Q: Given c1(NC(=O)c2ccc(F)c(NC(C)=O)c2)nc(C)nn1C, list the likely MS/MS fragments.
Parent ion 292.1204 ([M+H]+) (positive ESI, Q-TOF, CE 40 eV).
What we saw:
strong (>30%): 110.0410 138.0358 180.0462
medium (5-30%): 90.0350 152.0518 160.0421
weak (<5%): 139.0196
